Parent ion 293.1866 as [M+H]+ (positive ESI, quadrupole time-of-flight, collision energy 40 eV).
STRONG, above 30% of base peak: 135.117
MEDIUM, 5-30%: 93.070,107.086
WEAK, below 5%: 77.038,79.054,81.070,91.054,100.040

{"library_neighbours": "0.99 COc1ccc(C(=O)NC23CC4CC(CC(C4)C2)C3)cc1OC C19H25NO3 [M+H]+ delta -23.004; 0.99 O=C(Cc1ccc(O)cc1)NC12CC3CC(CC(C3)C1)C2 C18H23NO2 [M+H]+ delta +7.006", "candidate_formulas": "C16H24N2O3 (+2.2 ppm), C11H25ClN6O (+5.1 ppm), C14H21FN6 (-6.3 ppm), C16H27ClF2 (+8.2 ppm), C13H28N2O3S (-9.4 ppm); 13 CHNOPSFCl formulas within 10 ppm", "formula": "C16H24N2O3", "smiles": "C12CC3CC(C1)CC(NC(=O)CCN1CCOC1=O)(C3)C2"}
